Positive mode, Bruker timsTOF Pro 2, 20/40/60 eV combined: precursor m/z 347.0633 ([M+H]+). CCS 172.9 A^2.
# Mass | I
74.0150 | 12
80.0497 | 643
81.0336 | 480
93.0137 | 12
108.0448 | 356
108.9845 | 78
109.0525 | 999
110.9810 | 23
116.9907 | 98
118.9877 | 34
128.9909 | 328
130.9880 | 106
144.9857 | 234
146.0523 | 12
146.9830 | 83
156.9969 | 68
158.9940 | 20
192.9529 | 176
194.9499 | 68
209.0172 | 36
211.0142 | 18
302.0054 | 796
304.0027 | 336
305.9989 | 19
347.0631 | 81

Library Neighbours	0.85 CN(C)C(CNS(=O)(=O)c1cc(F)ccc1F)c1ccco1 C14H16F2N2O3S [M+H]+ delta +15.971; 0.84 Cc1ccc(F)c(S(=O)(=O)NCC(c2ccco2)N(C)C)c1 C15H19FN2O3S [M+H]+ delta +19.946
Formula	C14H16ClFN2O3S
Precursor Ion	C14H17ClFN2O3S+
Smiles	CN(C)C(CNS(=O)(=O)c1ccc(Cl)cc1F)c1ccco1
